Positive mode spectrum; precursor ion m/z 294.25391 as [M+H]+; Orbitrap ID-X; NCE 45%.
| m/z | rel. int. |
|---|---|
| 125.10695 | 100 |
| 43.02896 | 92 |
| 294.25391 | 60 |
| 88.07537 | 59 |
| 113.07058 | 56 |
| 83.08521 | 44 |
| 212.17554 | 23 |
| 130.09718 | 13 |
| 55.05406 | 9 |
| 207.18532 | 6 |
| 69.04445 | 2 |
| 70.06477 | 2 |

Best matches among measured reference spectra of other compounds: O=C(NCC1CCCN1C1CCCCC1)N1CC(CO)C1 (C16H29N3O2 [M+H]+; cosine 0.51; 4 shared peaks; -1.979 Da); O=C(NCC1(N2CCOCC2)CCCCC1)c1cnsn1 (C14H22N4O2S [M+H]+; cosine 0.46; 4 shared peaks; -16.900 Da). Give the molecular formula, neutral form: C17H31N3O. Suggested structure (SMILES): C1CCCCC1NC(=NC1CCCCC1)N1CCOCC1.
